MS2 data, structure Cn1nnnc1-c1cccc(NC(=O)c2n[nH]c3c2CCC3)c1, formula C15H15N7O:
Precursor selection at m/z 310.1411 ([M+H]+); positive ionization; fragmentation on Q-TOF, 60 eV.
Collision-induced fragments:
ProductMz	67.0425	77.0395	80.0505	90.0343	92.0500	118.0292	118.0532	132.0451	133.0767	135.0558	144.0325	145.0400	159.0560
Height	0.02	0.26	0.05	0.10	0.03	0.02	0.12	0.02	0.10	1.00	0.05	0.05	0.25
CCS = 178.9
